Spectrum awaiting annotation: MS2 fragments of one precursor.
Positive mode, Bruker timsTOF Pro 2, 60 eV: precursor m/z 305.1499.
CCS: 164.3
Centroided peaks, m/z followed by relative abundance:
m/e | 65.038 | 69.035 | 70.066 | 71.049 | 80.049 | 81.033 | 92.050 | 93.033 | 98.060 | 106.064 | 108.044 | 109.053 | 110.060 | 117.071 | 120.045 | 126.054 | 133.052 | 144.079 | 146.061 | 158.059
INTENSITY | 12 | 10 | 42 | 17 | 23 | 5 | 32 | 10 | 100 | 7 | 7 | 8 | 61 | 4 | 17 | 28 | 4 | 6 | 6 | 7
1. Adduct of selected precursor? [M+H]+
2. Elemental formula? C16H20N2O4
3. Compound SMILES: O=C1CC(C(=O)Nc2ccccc2OC2CCOC2)CCN1
